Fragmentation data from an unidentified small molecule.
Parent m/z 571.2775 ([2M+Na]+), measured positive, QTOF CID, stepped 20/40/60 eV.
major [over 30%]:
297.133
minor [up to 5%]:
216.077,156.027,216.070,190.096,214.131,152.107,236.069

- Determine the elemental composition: C14H18N4O2
- Which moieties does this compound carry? amide; alcohol; pyrazole
- Suggested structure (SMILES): Cc1cnn(C2C(O)CC2NC(=O)c2[nH]ccc2C)c1
